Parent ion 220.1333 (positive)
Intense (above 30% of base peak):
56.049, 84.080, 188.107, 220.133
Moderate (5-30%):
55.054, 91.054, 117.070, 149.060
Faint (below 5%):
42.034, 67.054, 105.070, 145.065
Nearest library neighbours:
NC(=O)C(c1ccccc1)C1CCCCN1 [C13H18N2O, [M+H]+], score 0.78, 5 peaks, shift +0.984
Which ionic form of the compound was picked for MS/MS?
[M+H]+
Which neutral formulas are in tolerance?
C13H17NO2 (+0.4 ppm), C6H17N7S (-2.7 ppm), C8H18ClN5 (+4.3 ppm), C10H18FNO3 (-4.8 ppm)
Based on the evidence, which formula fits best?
C13H17NO2
Elemental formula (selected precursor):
C13H18NO2+
Top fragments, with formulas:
188.107 C12H14NO+; 149.060 C9H9O2+; 117.070 C9H9+; 105.070 C8H9+; 91.054 C7H7+; 84.080 C5H10N+; 56.049 C3H6N+; 55.054 C4H7+
Proposed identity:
Methyl 3-(piperidin-4-yl)benzoate
Structure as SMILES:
COC(=O)c1cccc(C2CCNCC2)c1
Which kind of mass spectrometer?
Orbitrap ID-X
Collision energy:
NCE 45
